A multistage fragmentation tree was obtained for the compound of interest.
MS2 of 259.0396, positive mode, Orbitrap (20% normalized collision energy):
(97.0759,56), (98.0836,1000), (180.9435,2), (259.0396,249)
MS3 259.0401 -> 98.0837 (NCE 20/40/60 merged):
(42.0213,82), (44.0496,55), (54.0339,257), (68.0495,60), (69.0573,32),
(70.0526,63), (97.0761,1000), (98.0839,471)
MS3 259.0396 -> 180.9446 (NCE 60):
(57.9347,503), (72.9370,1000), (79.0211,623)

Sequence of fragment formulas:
C11H13Cl2N2O+ -(C6H3Cl2O)-> C5H10N2+
adduct: [M+H]+
formula: C11H12Cl2N2O
smiles: CC(Oc1c(Cl)cccc1Cl)C1=NCCN1
name: Lofexidine
